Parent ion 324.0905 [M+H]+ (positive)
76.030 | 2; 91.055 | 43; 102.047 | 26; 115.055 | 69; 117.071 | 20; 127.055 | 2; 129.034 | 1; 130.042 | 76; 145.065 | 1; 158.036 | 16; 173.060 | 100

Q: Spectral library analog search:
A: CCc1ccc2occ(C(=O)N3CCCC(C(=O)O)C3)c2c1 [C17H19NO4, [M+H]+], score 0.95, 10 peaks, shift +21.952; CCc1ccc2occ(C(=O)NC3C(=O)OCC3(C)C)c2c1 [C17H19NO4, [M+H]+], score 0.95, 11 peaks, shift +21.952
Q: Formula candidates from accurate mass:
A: C14H15FN3O3P (-0.9 ppm), C15H17NO5S (+1.5 ppm), C12H19Cl2N3O3 (+8.9 ppm), C11H13N7O3S (+9.8 ppm); 66 CHNOPSFCl formulas within 10 ppm
Q: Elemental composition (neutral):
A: C15H17NO5S
Q: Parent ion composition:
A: C15H18NO5S+
Q: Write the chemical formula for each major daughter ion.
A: 173.060 C11H9O2+; 158.036 C10H6O2+; 130.042 C9H6O+; 117.071 C9H9+; 115.055 C9H7+; 102.047 C8H6+; 91.055 C7H7+
Q: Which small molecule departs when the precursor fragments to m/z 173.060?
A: C4H9NO3S
Q: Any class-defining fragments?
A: 91.055 = benzyl/tropylium
Q: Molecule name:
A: 5-ethyl-N-[(3S,4S)-4-hydroxy-1,1-dioxo-1lambda6-thiolan-3-yl]-1-benzofuran-3-carboxamide
Q: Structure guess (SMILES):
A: CCc1ccc2occ(C(=O)NC3CS(=O)(=O)CC3O)c2c1
Q: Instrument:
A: Bruker timsTOF Pro 2
Q: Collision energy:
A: 60 eV
Q: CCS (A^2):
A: 172.7
